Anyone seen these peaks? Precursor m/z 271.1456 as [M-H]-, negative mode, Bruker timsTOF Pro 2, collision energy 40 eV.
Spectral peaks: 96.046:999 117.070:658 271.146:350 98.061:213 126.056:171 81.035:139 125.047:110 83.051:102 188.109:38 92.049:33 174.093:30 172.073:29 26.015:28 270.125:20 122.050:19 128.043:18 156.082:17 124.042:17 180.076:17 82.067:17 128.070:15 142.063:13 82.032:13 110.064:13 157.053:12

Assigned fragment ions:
126.056 C6H8NO2-, 117.070 C9H9-, 98.061 C5H8NO-, 96.046 C5H6NO-, 81.035 C5H5O-
Assignment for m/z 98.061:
C5H8NO-
Neutral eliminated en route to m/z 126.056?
C10H11N
Which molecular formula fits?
C16H20N2O2
Structure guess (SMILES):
O=C1CCCC(C(=O)NCc2ccc(C3CC3)cc2)N1
